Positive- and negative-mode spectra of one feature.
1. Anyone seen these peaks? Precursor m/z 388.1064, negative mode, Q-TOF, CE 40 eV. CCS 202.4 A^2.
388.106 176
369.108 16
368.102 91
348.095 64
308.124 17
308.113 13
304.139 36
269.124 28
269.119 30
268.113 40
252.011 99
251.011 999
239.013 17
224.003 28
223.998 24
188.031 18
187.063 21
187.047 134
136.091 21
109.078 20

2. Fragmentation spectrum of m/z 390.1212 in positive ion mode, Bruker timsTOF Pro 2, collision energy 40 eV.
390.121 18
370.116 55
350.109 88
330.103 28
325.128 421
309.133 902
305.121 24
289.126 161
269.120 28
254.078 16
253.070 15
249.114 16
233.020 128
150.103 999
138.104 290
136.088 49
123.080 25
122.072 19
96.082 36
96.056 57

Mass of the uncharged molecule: 389.1137 from 388.1064 as [M-H]-; 389.1139 from 390.1212 as [M+H]+.
FORMULA	C15H18F3N5O2S
FRAGMENTS	from the [M-H]- precursor, 368.102 C15H16F2N5O2S-, 348.095 C15H15FN5O2S-, 269.119 C15H14FN4-, 251.011 C8H6F3N2O2S-
SMILES	NS(=O)(=O)c1ccc(NCc2nnc3n2CCCCC3)c(C(F)(F)F)c1
